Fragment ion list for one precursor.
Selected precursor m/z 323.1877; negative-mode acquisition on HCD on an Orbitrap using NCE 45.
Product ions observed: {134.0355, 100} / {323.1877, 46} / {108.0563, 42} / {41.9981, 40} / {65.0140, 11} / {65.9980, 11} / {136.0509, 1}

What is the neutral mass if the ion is [M-H]-? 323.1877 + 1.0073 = 324.1950 Da.
Formula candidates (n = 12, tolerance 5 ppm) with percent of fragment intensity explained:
C19H24N4O -0.1 ppm, 100%
C11H26ClFN8 -1.0 ppm, 49%
C9H22F2N10O +1.1 ppm, 50%
C16H25FN4O2 -3.6 ppm, 100%
C14H24F4N4 +3.9 ppm, 26%
Rather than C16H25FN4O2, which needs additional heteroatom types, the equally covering C19H24N4O is selected (-0.1 ppm, RDBE 10).
Observed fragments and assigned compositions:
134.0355 C6H4N3O-, loss of C13H19N
108.0563 C5H6N3-, loss of C14H17NO
65.9980 C3NO-, loss of C16H23N3
65.0140 C3HN2-, loss of C16H22N2O
41.9981 CNO-, loss of C18H23N3; cyanate
Result: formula C19H24N4O, SMILES Cc1nnccc1NC(=O)N1CCC(CCc2ccccc2)CC1
